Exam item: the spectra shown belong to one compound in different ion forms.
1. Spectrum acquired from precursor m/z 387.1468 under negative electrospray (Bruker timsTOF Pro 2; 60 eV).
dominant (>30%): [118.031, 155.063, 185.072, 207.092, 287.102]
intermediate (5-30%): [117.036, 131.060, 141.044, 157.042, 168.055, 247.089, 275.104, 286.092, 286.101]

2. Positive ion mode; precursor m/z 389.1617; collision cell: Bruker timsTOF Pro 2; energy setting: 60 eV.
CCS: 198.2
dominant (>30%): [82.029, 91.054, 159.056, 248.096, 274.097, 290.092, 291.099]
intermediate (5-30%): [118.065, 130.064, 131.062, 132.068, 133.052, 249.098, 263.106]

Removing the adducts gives 388.1541 from 387.1468 as [M-H]-, 388.1544 from 389.1617 as [M+H]+.
Formula	C22H20N4O3
Fragments	from the [M+H]+ precursor, 290.092 C17H12N3O2+, 274.097 C17H12N3O+, 248.096 C16H12N2O+, 91.054 C7H7+, 82.029 C4H4NO+
Smiles	COc1ccccc1-c1cc(NC(=O)c2cc(C)no2)n(-c2ccc(C)cc2)n1
